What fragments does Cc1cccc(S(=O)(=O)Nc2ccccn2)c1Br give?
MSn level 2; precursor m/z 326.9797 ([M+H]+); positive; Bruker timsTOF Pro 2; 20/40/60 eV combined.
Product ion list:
67.0429 2
89.0394 7 C7H5+
90.0471 10 C7H6+
94.0536 32 C5H6N2+
168.9654 35 C7H6Br+
181.0771 3
182.0844 10
183.0921 7
196.9719 3
232.9271 15 C7H6BrO2S+
326.9802 100 C12H12BrN2O2S+
